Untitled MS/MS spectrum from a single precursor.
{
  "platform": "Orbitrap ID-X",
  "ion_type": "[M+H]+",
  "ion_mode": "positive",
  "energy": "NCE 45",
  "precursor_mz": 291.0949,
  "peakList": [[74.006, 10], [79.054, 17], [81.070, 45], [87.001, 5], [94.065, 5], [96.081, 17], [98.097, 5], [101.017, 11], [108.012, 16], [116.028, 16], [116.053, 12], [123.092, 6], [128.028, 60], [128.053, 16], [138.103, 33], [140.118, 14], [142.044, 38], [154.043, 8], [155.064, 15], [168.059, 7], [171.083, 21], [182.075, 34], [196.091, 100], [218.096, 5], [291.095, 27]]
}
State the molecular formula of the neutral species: C10H18N4O2S2
Structure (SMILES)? n1sc(N2CCCCC2CNS(C)(=O)=O)nc1C
